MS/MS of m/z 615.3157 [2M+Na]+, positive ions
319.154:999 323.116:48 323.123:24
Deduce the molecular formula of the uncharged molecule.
C17H20N4O
Which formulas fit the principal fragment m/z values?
319.154 C17H20N4NaO+
Instrument:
Bruker timsTOF Pro 2
Energy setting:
stepped 20/40/60 eV
CCS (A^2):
250.9
